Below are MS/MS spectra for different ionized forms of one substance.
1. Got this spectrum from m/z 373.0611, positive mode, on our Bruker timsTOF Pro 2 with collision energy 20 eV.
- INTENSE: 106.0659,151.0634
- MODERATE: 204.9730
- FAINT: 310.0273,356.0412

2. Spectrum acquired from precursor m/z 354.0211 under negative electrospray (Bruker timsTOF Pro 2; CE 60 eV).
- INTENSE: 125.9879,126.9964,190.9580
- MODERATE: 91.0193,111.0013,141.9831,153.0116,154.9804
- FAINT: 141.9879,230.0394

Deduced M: 355.0273 from 373.0611 as [M+NH4]+; 355.0284 from 354.0211 as [M-H]-.
- Predicted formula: C15H14ClNO5S
- Annotated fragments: from the [M+NH4]+ precursor, 204.9730 C7H6ClO3S+; 106.0659 C7H8N+
- Proposed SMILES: COc1cc(S(=O)(=O)Nc2ccc(CC(=O)O)cc2)ccc1Cl
